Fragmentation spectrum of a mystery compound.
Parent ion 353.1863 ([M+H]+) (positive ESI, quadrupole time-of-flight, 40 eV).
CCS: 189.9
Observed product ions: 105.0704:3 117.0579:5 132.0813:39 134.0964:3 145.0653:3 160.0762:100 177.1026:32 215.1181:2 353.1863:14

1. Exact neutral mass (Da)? 352.1787
2. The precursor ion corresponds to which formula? C21H25N2O3+
3. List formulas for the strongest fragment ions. 177.1026 C10H13N2O+, 160.0762 C10H10NO+, 145.0653 C10H9O+, 132.0813 C9H10N+, 117.0579 C8H7N+
4. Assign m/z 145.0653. C10H9O+
5. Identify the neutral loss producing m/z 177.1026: C11H12O2
6. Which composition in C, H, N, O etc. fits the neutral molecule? C21H24N2O3
7. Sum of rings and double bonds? 11
8. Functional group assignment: amide; methoxy; benzene ring; pyridine
9. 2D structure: n1c(C2CC2)ccc(C(=O)NC2(COC)COc3ccccc3C2)c1C
